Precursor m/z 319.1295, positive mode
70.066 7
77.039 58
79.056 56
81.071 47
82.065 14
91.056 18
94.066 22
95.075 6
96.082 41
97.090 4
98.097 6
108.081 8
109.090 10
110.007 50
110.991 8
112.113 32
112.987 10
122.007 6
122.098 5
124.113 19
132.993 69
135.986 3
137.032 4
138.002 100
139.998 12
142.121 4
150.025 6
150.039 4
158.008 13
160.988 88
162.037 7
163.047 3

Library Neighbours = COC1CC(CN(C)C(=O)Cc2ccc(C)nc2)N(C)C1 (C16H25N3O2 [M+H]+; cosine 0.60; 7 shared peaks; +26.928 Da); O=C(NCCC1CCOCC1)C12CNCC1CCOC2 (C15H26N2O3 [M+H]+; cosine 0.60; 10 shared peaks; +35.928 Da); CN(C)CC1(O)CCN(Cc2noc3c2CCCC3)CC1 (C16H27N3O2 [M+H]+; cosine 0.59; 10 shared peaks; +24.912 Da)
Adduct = [M+H]+
Neutral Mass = 318.1214
Formula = C14H20F2N2O2S
Precursor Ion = C14H21F2N2O2S+
Groups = amide; alcohol; tertiary amine; piperidine; thiophene
Smiles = C1CN(C)CCC1(CCO)NC(=O)c1ccsc1C(F)F
Name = 2-(difluoromethyl)-N-[4-(2-hydroxyethyl)-1-methylpiperidin-4-yl]thiophene-3-carboxamide
Instrument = Bruker timsTOF Pro 2
Collision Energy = 60 eV
Ccs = 168.7
